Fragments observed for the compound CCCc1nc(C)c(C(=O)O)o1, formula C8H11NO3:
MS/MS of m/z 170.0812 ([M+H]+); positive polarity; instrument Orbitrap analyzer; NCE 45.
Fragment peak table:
m/z: 41.0384; 42.0337; 43.0177; 43.0415; 43.0541; 55.0176; 55.0540; 56.0492; 57.0696; 67.0413; 68.0492; 69.0570; 70.0648; 71.0362; 84.0440; 95.0362; 97.0519; 126.0911; 141.0418; 170.0811
Height: 4; 12; 4; 4; 4; 4; 2; 3; 4; 35; 5; 5; 11; 3; 3; 4; 99; 38; 100; 37
